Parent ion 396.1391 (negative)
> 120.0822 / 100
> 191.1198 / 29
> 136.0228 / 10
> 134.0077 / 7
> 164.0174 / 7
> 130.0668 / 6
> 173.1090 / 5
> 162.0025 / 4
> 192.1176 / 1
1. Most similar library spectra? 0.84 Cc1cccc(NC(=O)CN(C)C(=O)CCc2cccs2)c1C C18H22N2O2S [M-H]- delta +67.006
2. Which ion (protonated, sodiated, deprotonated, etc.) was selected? [M-H]-
3. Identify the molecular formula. C21H23N3O3S
4. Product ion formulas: 191.1198 C11H15N2O-, 136.0228 C7H6NS-, 120.0822 C8H10N-
5. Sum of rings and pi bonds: 12
6. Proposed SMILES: Cc1ccc(C)c(NC(=O)CN(C)C(=O)CN2C(=O)CSc3ccccc32)c1
7. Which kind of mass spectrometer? Bruker timsTOF Pro 2
8. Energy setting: 60 eV
9. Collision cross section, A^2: 195.2
